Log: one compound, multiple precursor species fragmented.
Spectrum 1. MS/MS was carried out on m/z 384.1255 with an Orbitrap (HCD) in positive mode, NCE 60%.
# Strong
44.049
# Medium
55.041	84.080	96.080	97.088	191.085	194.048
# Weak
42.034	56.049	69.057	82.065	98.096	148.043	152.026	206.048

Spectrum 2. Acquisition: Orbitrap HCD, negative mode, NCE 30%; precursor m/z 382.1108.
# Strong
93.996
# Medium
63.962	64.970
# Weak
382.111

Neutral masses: 383.1182 from 384.1255 as [M+H]+, 383.1181 from 382.1108 as [M-H]-.
formula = C16H22ClN5O2S
fragments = from the [M+H]+ precursor, 194.048 C9H9ClN3+, 191.085 C7H15N2O2S+, 97.088 C6H11N+, 96.080 C6H10N+, 44.049 C2H6N+
smiles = n1(C)c(CN2CCC(S(=O)(=O)NC)CC2)nnc1-c1ccc(Cl)cc1
